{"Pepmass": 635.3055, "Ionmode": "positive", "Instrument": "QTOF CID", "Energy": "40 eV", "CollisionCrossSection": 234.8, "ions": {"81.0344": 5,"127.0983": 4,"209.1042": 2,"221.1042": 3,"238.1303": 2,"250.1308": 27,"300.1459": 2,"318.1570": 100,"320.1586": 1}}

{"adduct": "[2M+H]+", "formula": "C15H19N5O3", "smiles": "CCn1cnnc1CNC(=O)C1CC(=O)N(Cc2ccco2)C1"}
